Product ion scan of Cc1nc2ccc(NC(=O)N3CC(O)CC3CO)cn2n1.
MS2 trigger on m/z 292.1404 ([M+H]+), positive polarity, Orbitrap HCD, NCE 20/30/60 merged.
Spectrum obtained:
big peaks, over 30%: 175.062
mid-size peaks, 5 to 30%: 118.086 292.141 134.035 106.040
small peaks, up to 5%: 137.035 107.024
